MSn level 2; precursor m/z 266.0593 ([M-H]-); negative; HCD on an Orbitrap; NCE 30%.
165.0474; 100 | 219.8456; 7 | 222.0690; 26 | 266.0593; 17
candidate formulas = C13H14ClNO3 (+1.3 ppm), C12H14NO4P (+2.0 ppm), C9H15F2N3S2 (-3.6 ppm); 15 CHNOPSFCl formulas within 5 ppm
formula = C13H14ClNO3
fragments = 222.0690 C12H13ClNO-, 165.0474 C10H10Cl-
smiles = c1ccc(C2C(C(=O)O)CCC(=O)N2C)cc1Cl
